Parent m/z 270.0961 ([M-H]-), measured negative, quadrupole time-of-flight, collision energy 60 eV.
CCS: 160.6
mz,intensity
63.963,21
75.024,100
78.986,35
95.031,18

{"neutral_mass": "271.1042", "formula": "C13H18FNO2S", "rdbe": "5", "smiles": "CS(=O)(=O)NC(c1ccccc1F)C1CCCC1"}
